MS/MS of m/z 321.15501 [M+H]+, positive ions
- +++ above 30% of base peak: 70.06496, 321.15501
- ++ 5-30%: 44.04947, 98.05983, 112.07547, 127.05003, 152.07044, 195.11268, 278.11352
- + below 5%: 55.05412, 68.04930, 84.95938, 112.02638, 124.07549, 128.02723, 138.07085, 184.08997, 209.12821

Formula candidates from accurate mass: C11H24F3N2O3P (+0.2 ppm), C10H21ClN8O2 (+0.4 ppm), C15H20N4O4 (-2.3 ppm); 14 CHNOPSFCl formulas within 5 ppm. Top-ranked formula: C15H20N4O4. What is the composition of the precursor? C15H21N4O4+. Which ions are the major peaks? 195.11268 C10H15N2O2+, 152.07044 C8H10NO2+, 70.06496 C4H8N+. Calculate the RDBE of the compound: 8. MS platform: Orbitrap ID-X. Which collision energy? NCE 20/30/60 merged.
